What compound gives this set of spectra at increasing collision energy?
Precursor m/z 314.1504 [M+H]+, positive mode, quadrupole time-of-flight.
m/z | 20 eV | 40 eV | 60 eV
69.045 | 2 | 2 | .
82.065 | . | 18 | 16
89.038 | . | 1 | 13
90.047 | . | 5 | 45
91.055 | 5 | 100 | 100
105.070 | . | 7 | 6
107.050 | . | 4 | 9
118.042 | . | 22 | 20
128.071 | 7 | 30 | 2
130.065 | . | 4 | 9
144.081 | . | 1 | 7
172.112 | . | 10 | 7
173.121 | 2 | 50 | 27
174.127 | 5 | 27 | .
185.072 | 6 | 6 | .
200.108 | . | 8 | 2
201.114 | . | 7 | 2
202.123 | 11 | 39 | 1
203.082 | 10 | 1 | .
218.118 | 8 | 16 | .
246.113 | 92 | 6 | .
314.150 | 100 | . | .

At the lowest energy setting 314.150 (C17H20N3O3+) is the base peak; at the highest, 91.055 (C7H7+) is.
Assigned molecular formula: C17H19N3O3. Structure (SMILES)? O=C(O)C1CCCCN1C(=O)c1ccc(Cn2ccnc2)cc1.
